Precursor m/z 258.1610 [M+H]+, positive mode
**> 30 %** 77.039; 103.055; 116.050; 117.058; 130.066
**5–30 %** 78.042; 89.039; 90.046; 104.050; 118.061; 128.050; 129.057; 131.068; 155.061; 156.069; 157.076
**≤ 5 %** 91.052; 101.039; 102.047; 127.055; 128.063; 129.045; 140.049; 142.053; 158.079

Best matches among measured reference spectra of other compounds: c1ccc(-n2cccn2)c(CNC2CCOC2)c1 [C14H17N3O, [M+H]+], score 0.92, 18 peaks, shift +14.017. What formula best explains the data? C15H19N3O. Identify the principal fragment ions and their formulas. 157.076 C10H9N2+, 156.069 C10H8N2+, 155.061 C10H7N2+, 142.053 C9H6N2+, 128.050 C9H6N+, 77.039 C6H5+. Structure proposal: COC1CCN(Cc2ccn(-c3ccccc3)n2)C1. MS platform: Bruker timsTOF Pro 2. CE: 60 eV. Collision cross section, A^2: 161.9.
